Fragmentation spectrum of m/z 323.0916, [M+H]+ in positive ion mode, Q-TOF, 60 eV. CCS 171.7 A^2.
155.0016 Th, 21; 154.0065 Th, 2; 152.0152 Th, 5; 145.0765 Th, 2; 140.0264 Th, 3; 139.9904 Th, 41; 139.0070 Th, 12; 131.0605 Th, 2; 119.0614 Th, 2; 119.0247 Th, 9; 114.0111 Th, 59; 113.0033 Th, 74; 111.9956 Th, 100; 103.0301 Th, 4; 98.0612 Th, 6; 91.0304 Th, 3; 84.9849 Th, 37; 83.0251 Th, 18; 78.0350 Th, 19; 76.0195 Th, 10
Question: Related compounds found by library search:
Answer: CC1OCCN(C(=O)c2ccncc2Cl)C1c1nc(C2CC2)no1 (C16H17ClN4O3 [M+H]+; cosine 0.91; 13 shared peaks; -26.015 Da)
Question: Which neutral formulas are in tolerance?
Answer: C7H14F4N6O2S (+2.5 ppm), C14H15ClN4O3 (+3.3 ppm), C9H12F6N4O2 (-6.6 ppm); 85 CHNOPSFCl formulas within 10 ppm
Question: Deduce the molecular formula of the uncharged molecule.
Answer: C14H15ClN4O3
Question: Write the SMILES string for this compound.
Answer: Cc1noc(C2C(C)OCCN2C(=O)c2ccncc2Cl)n1
Question: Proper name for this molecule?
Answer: (2R,3S)-4-(3-chloropyridine-4-carbonyl)-2-methyl-3-(3-methyl-1,2,4-oxadiazol-5-yl)morpholine
